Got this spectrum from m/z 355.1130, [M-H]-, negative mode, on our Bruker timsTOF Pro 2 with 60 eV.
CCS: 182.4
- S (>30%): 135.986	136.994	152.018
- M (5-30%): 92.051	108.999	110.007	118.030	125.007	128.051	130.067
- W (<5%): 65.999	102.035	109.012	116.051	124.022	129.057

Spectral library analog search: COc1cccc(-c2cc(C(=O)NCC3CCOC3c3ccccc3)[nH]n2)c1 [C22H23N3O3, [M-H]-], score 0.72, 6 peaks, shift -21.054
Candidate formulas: C19H20N2O3S (+2.3 ppm), C7H20F4N8S2 (+4.0 ppm), C15H26ClFO4S (-6.1 ppm), C11H18F6N2O4 (+9.0 ppm), C10H21ClF4N4O3 (-10.0 ppm); 100 CHNOPSFCl formulas within 10 ppm
Molecular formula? C19H20N2O3S
Assign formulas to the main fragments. 152.018 C7H6NOS-, 130.067 C9H8N-, 128.051 C9H6N-, 125.007 C6H5OS-, 124.022 C6H6NS-, 116.051 C8H6N-, 109.012 C6H5S-
RDB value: 11
Please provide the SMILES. c12ccccc1c(CC(=O)Nc1sc(CC)cc1C(=O)OCC)c[nH]2
